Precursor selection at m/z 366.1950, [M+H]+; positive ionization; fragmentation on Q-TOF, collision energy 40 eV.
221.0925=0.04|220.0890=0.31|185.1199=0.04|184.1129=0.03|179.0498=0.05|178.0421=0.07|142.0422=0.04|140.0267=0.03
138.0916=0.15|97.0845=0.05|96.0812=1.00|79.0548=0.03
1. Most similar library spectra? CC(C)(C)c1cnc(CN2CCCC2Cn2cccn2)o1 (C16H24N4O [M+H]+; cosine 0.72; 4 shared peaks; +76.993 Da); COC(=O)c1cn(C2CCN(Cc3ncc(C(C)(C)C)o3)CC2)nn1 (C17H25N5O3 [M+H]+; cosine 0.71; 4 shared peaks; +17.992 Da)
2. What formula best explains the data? C19H28ClN3O2
3. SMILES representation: CC(=O)NC1CCC(Nc2ccc(Cl)c(CN3CCOCC3)c2)CC1
4. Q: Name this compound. N-[4-({4-chloro-3-[(morpholin-4-yl)methyl]phenyl}amino)cyclohexyl]acetamide
